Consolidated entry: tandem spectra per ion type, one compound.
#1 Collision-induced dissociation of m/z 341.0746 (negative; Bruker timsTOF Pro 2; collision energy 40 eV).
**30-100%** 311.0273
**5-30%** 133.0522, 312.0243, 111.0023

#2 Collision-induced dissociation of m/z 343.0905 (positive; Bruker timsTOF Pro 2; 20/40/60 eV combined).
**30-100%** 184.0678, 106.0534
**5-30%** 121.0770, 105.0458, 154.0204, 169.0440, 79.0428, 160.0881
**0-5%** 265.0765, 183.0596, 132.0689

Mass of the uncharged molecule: 342.0819 from 341.0746 as [M-H]-; 342.0832 from 343.0905 as [M+H]+.
1. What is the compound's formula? C13H18N4O3S2
2. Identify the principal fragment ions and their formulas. from the [M+H]+ precursor, 184.0678 C8H12N2OS+, 169.0440 C7H9N2OS+, 79.0428 C5H5N+
3. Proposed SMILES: O=S(=O)(Nc1ccc(N=S(C)(C)=O)cc1)c1cn(C)c(C)n1
4. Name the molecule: N-(4-{[dimethyl(oxo)-lambda6-sulfanylidene]amino}phenyl)-1,2-dimethyl-1H-imidazole-4-sulfonamide
